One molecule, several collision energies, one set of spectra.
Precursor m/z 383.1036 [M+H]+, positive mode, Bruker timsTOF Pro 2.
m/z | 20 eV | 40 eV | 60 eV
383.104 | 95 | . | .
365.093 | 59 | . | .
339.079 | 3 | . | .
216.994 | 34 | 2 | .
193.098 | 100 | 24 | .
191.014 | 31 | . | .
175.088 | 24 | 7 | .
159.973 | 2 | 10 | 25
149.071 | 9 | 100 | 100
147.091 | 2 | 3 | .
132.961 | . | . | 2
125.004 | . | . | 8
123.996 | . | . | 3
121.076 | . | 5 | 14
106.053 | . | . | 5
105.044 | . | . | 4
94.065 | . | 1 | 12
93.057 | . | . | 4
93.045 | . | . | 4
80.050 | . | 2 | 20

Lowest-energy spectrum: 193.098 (C10H13N2O2+) on top. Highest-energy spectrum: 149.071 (C8H9N2O+) on top.
1. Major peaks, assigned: 365.093 C17H19Cl2N4O+, 216.994 C8H7Cl2N2O+, 193.098 C10H13N2O2+, 191.014 C7H9Cl2N2+, 159.973 C6H4Cl2N+, 149.071 C8H9N2O+, 121.076 C7H9N2+
2. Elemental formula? C17H20Cl2N4O2
3. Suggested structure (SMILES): CC1Cc2c(nn(C)c2C(=O)N(C)Cc2ncc(Cl)cc2Cl)C(C)O1
